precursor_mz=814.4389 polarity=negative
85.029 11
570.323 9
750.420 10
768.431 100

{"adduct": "[M+HCOO]-", "formula": "C43H63NO11", "fragments": "768.431 C43H62NO11-; 750.420 C43H60NO10-; 85.029 C4H5O2-", "neutral_losses": "CH2O2 (formic acid from the adduct) to 768.431", "class": "Milbemycins", "groups": "lactone, alcohol, methoxy", "name": "selamectin", "smiles": "COC1CC(OC2C(C)=CCC3CC(CC4(CCC(C)C(C5CCCCC5)O4)O3)OC(=O)C3C=C(C)C(=NO)C4OCC(=CC=CC2C)C34O)OC(C)C1O", "instrument": "Orbitrap ID-X", "collision_energy": "15% (normalized)"}
